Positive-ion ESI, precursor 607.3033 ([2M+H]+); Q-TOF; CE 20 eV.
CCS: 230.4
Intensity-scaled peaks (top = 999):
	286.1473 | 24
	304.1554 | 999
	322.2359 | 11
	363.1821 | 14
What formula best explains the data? C17H21NO4. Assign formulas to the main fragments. 304.1554 C17H22NO4+.
